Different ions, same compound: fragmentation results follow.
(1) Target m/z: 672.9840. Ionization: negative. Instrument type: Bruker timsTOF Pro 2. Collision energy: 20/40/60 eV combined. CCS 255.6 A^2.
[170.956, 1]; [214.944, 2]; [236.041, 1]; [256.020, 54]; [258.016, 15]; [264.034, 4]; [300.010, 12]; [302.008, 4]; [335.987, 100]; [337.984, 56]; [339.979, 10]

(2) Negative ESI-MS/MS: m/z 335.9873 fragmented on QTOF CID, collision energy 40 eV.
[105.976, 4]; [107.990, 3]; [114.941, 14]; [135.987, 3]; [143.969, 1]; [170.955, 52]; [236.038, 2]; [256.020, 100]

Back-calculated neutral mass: 336.9956 from 672.9840 as [2M-H]-, 336.9946 from 335.9873 as [M-H]-.
1. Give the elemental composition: C12H13Cl2NO4S
2. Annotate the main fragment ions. from the [M-H]- precursor, 256.020 C11H11ClNO2S-, 170.955 C6H2ClNOS-, 114.941 C4ClS-
3. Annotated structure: O=C(O)CN(C(=O)c1cc(Cl)sc1Cl)C1CCOCC1
4. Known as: 2-[1-(2,5-dichlorothiophen-3-yl)-N-(oxan-4-yl)formamido]acetic acid
